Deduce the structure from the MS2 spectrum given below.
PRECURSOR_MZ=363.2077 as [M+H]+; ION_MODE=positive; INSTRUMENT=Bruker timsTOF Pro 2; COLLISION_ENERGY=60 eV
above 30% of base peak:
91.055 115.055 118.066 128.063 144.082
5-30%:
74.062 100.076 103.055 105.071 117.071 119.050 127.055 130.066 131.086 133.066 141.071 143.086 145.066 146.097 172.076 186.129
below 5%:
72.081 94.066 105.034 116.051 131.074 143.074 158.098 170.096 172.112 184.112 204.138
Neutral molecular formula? C23H26N2O2
Structure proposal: C1(CO)CN(Cc2cc(-c3ccc(C)cc3)no2)CCC1c1ccccc1
